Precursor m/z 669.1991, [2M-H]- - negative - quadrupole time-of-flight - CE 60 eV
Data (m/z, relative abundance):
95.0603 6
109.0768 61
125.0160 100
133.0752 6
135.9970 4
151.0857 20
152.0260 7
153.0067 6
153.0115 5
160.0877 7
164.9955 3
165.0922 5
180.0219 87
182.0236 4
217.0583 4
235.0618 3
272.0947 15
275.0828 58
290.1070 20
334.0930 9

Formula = C16H18ClN3O3
Rdbe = 9
Groups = carboxylic acid; amide; benzene ring; pyrazole; aryl chloride
Smiles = CCc1cc(C(=O)N(CC(=O)O)Cc2ccc(Cl)cc2)n(C)n1
